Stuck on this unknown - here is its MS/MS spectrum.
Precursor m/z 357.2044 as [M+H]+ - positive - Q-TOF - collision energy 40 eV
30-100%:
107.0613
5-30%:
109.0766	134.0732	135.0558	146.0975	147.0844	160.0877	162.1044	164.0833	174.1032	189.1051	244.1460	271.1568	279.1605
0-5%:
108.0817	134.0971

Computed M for [M+H]+: 357.2044 - 1.0073 = 356.1971
Accurate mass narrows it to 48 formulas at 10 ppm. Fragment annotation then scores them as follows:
C18H24N6O2 +2.9 ppm, 97%
C13H25ClN10 +5.3 ppm, 95%
C13H22F2N10 -7.2 ppm, 89%
C18H24N6O2 and C13H25ClN10 explain the fragments about equally well. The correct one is C18H24N6O2 (+2.9 ppm, RDBE 10).
Candidate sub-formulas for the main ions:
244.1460 C14H18N3O+, loss of C4H7N3O
174.1032 C10H12N3+, loss of C8H13N3O2
164.0833 C8H10N3O+, loss of C10H15N3O
162.1044 C9H12N3+, loss of C9H13N3O2
160.0877 C9H10N3+, loss of C9H15N3O2
109.0766 C6H9N2+, loss of C12H16N4O2
107.0613 C6H7N2+, loss of C12H18N4O2
The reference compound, COCc1n[nH]c(C2CN(C(=O)c3cc(C)nc(C)n3)CC2C2CC2)n1, has the formula C18H24N6O2.
Can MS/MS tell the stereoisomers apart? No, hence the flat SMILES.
